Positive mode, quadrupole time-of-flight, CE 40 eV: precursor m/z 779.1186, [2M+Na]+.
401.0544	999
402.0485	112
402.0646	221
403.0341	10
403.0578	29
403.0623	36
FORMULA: C18H13F3N2O2S
PRECURSOR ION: C36H26F6N4NaO4S2+
RDBE: 12
